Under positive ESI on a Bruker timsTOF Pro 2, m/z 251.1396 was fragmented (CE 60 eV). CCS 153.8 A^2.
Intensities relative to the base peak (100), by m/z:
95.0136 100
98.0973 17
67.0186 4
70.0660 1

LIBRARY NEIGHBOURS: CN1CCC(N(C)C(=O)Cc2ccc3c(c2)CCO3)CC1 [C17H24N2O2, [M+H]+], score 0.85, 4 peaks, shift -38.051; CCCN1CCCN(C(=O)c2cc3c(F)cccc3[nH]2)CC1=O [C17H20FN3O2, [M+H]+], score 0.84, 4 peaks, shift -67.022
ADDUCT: [M+H]+
FORMULA: C13H18N2O3
PRECURSOR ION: C13H19N2O3+
NAME: N-[(1-acetylpiperidin-4-yl)methyl]furan-3-carboxamide
SMILES: o1ccc(C(=O)NCC2CCN(C(C)=O)CC2)c1
